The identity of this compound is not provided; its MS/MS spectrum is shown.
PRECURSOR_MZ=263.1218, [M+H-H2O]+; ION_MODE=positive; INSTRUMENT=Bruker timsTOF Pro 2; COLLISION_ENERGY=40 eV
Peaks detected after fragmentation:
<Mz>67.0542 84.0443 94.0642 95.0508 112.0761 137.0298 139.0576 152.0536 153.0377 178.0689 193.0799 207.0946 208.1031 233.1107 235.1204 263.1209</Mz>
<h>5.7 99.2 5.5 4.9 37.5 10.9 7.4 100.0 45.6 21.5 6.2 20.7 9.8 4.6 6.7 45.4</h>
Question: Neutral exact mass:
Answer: 280.1245
Question: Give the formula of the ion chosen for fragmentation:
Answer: C14H19N2OS+
Question: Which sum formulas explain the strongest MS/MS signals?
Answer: 208.1031 C11H16N2S+, 207.0946 C11H15N2S+, 178.0689 C10H12NS+, 153.0377 C8H9OS+, 152.0536 C8H10NS+, 137.0298 C7H7NS+, 112.0761 C6H10NO+, 84.0443 C4H6NO+
Question: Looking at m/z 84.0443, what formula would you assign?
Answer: C4H6NO+
Question: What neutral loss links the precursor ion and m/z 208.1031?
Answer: C3H3O
Question: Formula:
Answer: C14H20N2O2S
Question: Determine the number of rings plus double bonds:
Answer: 6
Question: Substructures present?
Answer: amide; lactam; thiophene
Question: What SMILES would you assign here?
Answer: CCc1sc(C(=O)NC2CCNC(=O)CC2)cc1C
Question: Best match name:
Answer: 5-ethyl-4-methyl-N-(7-oxoazepan-4-yl)thiophene-2-carboxamide
